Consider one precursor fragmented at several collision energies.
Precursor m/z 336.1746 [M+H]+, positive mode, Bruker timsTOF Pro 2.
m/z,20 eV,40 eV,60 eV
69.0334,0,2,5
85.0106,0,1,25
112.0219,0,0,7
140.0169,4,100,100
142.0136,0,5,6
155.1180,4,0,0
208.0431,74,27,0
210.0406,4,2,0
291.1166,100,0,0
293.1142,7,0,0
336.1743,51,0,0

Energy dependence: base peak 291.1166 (C15H19N2O2S+) at low CE -> 140.0169 (C6H6NOS+) at high CE.
1. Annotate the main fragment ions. 291.1166 C15H19N2O2S+, 208.0431 C10H10NO2S+, 140.0169 C6H6NOS+
2. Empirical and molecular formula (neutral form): C17H25N3O2S
3. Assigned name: 5-cyclopropaneamido-N-[2-cyclopropyl-2-(dimethylamino)ethyl]-3-methylthiophene-2-carboxamide
4. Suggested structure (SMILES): C1(C(CNC(=O)c2sc(NC(=O)C3CC3)cc2C)N(C)C)CC1
